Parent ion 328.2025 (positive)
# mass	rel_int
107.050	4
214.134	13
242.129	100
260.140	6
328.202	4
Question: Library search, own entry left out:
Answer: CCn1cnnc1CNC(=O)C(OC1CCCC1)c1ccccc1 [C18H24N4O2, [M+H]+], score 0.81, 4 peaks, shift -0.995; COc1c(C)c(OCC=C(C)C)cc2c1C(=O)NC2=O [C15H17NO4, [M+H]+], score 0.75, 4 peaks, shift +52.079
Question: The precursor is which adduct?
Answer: [M+H]+
Question: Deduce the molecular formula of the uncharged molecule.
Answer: C19H25N3O2
Question: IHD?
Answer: 9
Question: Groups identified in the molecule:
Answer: amide; benzene ring; pyrazole
Question: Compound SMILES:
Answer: CC(C)c1cc(NC(=O)C(OC2CCCC2)c2ccccc2)[nH]n1
Question: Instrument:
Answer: Bruker timsTOF Pro 2
Question: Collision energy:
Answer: 20 eV
Question: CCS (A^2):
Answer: 190.8
